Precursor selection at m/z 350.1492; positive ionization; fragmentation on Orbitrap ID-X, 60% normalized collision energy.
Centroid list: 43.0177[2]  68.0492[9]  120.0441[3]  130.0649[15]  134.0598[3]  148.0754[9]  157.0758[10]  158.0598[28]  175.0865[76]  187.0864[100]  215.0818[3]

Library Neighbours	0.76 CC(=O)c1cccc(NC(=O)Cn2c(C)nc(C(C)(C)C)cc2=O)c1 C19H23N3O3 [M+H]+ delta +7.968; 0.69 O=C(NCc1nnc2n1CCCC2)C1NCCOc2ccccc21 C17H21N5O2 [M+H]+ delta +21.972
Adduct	[M+H]+
Formula	C20H19N3O3
Fragments	187.0864 C11H11N2O+; 175.0865 C10H11N2O+; 158.0598 C10H8NO+
Smiles	CCc1nc(OCC(=O)Nc2cccc(C(C)=O)c2)c2ccccc2n1
